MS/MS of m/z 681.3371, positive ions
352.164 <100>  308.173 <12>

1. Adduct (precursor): [2M+Na]+
2. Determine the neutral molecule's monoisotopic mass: 329.1739
3. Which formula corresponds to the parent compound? C18H23N3O3
4. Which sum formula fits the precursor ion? C36H46N6NaO6+
5. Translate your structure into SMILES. CC1CCCC(NC(=O)COc2nnc(-c3ccccc3)o2)C1C
6. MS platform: Bruker timsTOF Pro 2
7. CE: stepped 20/40/60 eV
8. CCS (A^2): 270.9
